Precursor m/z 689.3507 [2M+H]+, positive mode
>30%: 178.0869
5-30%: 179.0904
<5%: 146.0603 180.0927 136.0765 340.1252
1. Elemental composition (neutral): C17H23F3N2O2
2. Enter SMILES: COc1ccc(CNC2CCC(C(F)(F)F)CC2)cc1NC(C)=O
3. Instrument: Bruker timsTOF Pro 2
4. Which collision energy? 60 eV
5. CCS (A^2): 245.1
